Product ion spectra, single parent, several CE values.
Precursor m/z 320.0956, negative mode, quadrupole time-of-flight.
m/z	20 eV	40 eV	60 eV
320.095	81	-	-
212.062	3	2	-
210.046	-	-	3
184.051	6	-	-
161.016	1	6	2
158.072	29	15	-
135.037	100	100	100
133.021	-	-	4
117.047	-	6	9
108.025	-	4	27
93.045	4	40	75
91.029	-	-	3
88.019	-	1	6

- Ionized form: [M-H]-
- Exercise: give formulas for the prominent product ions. 158.072 C9H8N3-; 135.037 C7H4FN2-; 108.025 C6H3FN-; 93.045 C5H5N2-
- Anyone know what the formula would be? C17H12FN5O
- Connectivity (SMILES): Cc1c(C(=O)Nc2ccc(F)c(C#N)c2)cnn1-c1ccccn1
